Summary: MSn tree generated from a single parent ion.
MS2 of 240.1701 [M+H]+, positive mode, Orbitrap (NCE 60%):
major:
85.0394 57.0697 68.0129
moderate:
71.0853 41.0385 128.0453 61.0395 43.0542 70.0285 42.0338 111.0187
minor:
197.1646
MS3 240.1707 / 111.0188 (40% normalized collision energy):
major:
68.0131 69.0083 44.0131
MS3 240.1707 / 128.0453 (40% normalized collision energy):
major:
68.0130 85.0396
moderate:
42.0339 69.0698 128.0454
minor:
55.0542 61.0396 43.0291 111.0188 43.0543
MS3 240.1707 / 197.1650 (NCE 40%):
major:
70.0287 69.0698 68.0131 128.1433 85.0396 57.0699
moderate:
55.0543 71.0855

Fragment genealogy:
C12H22N3O2+, minus C8H19N gives C4H3N2O2+
C12H22N3O2+, minus C8H16 gives C4H6N3O2+
C12H22N3O2+, minus CHNO gives C11H21N2O+
Formula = C12H21N3O2
Class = Pyrimidines and pyrimidine derivatives
Smiles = [nH]1c(NCCCCCCCC)cc(=O)[nH]c1=O
